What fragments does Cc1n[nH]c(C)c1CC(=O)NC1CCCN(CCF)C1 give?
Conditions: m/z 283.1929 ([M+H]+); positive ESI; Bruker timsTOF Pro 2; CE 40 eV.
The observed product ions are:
76.056 : 2
84.081 : 4
102.072 : 28
109.077 : 34
110.097 : 4
112.076 : 3
128.088 : 3
130.103 : 100
220.145 : 3
CCS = 167.4
